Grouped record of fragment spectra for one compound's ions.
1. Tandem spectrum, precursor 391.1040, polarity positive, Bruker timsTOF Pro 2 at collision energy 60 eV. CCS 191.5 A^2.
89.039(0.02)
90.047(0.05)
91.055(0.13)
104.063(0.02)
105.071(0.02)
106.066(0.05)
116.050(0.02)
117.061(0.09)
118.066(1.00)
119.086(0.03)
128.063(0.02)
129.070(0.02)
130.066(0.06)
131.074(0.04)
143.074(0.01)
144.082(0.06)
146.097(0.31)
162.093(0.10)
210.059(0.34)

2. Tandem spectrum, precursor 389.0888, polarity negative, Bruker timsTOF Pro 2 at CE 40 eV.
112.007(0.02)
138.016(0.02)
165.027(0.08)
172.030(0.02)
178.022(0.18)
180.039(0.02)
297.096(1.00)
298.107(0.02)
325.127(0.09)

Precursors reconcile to 390.0967 from 391.1040 as [M+H]+, 390.0961 from 389.0888 as [M-H]-.
Formula: C18H16F2N4O2S
Fragments: from the [M-H]- precursor, 325.127 C18H15F2N4-; 297.096 C16H11F2N4-; 178.022 C8H2F2N3-; 165.027 C8H3F2N2-
Smiles: O=S1(=O)CCCN1c1ccc(CNc2ncnc3cc(F)c(F)cc23)cc1
